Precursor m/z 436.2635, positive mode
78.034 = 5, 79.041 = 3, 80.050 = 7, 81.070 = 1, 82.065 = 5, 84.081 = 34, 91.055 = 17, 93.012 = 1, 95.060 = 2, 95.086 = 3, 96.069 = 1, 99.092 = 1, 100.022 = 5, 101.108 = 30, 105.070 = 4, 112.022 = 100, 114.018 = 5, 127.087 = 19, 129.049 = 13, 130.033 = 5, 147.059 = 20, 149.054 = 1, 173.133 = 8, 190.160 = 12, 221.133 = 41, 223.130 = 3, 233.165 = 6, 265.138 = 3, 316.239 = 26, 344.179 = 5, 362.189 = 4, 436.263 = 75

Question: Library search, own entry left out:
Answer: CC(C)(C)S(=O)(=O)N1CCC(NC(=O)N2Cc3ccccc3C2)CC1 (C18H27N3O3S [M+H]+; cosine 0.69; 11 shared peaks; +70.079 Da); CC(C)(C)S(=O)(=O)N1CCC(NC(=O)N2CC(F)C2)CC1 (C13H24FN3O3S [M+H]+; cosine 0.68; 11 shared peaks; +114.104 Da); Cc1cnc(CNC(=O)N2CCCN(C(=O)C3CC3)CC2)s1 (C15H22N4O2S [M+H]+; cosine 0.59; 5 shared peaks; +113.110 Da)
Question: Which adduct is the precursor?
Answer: [M+H]+
Question: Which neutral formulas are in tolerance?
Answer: C23H37N3O3S (+1.5 ppm), C16H34FN9O2S (+5.1 ppm), C20H38F5NOS (-7.4 ppm), C18H35ClFN7O2 (+8.6 ppm), C15H36F3N7O2S (-9.4 ppm); 64 CHNOPSFCl formulas within 10 ppm
Question: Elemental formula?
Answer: C23H37N3O3S
Question: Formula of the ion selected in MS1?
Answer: C23H38N3O3S+
Question: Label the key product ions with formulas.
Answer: 316.239 C19H30N3O+; 190.160 C13H20N+; 173.133 C13H17+; 147.059 C5H11N2OS+; 127.087 C6H11N2O+; 101.108 C5H13N2+; 91.055 C7H7+; 84.081 C5H10N+
Question: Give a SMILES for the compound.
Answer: CC(C)(C)S(=O)(=O)N1CCC(NC(=O)NCC2(c3ccccc3)CCCCC2)CC1
Question: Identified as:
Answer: 3-[1-(2-methylpropane-2-sulfonyl)piperidin-4-yl]-1-[(1-phenylcyclohexyl)methyl]urea
Question: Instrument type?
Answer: Bruker timsTOF Pro 2
Question: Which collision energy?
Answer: stepped 20/40/60 eV
Question: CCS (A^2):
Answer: 198.5
